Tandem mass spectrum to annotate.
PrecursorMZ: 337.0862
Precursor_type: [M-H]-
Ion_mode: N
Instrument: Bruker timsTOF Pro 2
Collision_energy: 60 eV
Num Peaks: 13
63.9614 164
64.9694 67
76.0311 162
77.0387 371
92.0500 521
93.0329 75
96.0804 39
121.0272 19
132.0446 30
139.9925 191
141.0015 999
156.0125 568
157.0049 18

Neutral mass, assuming [M-H]-: 337.0862 + 1.0073 = 338.0935 Da.
96 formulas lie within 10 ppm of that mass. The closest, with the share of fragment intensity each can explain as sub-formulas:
C13H20F2N2O2S2 +0.1 ppm, 99%
C15H18N2O5S -0.5 ppm, 100%
C10H19ClN6O3S +2.0 ppm, 99%
C9H19N6O4PS +2.6 ppm, 99%
The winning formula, C15H18N2O5S, shows a -0.5 ppm deviation and RDBE 8.
Peak-by-peak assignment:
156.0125 C6H6NO2S-, loss of C9H11NO3
141.0015 C6H5O2S-, loss of C9H12N2O3
139.9925 C6H4O2S-, loss of C9H13N2O3
93.0329 C6H5O-, loss of C9H12N2O4S
92.0500 C6H6N-, loss of C9H11NO5S
77.0387 C6H5-, loss of C9H12N2O5S
76.0311 C6H4-, loss of C9H13N2O5S
64.9694 HO2S-, loss of C15H16N2O3
63.9614 O2S-, loss of C15H17N2O3
Substructure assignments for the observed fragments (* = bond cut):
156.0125 *NS(=O)(=O)c1ccc(*)cc1
141.0015 *c1ccc(S(*)(=O)=O)cc1
139.9925 *c1ccc(S(*)(=O)=O)cc1
77.0387 *c1ccc(*)cc1
Compound: O=C(O)c1ccc(S(=O)(=O)NCC(=O)N2CCC3CC3C2)cc1; Formula: C15H18N2O5S
